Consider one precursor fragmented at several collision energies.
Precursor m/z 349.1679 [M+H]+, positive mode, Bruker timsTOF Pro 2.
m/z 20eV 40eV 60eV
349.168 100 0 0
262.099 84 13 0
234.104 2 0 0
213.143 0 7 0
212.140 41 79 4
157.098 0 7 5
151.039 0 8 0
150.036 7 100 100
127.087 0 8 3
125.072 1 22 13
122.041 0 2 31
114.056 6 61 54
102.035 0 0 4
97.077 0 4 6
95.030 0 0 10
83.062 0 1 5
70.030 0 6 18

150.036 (C8H5FNO+) becomes the base peak at high energy, while 349.168 (C17H22FN4O3+) holds that role at low energy.
Which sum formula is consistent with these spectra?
C17H21FN4O3
Predicted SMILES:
O=C(N1CCOCC1)N1CCN(Cc2nc3ccc(F)cc3o2)CC1
Name:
6-fluoro-2-{[4-(morpholine-4-carbonyl)piperazin-1-yl]methyl}-1,3-benzoxazole
